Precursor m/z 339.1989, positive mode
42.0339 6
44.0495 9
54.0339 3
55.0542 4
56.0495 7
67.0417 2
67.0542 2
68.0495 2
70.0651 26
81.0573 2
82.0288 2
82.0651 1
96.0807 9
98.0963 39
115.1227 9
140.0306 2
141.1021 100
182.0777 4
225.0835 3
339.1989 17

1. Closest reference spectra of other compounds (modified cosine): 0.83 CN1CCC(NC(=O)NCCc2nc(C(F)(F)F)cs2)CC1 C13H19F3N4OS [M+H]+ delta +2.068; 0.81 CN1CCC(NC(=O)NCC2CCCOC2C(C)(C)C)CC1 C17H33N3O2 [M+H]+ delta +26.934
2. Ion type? [M+H]+
3. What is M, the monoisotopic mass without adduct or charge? 338.1918
4. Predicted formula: C17H24F2N4O
5. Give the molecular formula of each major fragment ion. 141.1021 C7H13N2O+, 98.0963 C6H12N+, 70.0651 C4H8N+
6. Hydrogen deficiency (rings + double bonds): 7
7. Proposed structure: CN1CCCC1CNC(=O)NC1CCN(c2ccc(F)cc2F)C1
8. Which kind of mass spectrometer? Orbitrap ID-X, MSn scans merged into one pseudo-MS2
9. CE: NCE 20/30/40/60 merged
